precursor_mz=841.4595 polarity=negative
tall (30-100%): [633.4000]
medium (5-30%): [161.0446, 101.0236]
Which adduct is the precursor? [M+HCOO]-. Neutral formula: C42H68O14. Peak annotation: 633.4000 C36H57O9-. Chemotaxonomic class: Prenol lipids. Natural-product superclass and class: Terpenoids > Triterpenoids. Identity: Eclalbasaponin I. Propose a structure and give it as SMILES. CC1(C)CCC2(C(=O)OC3OC(CO)C(O)C(O)C3O)C(O)CC3(C)C(=CCC4C5(C)CCC(OC6OC(CO)C(O)C(O)C6O)C(C)(C)C5CCC43C)C2C1. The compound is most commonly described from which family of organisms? Asteraceae. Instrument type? Orbitrap ID-X. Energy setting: NCE 30%.
